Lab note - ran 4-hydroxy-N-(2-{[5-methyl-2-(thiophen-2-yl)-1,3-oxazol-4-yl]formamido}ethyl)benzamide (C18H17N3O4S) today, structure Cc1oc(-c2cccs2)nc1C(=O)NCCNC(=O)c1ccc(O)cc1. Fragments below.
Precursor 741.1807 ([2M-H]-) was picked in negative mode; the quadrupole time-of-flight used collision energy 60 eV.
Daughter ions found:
93.0352	66
162.0557	25
164.0183	15
166.0620	8
250.0657	50
370.0865	100
CCS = 249.4
